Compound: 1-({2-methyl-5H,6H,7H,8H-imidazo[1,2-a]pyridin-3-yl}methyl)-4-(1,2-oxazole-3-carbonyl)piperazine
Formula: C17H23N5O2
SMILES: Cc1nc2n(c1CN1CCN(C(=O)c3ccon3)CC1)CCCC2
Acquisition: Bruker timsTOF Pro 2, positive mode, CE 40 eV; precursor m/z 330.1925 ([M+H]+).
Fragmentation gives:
137.1077, 79; 139.0508, 6; 149.1078, 100; 150.1151, 47; 190.1344, 7; 194.0929, 16; 235.1921, 11; 330.1934, 8
Collision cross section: 180.1
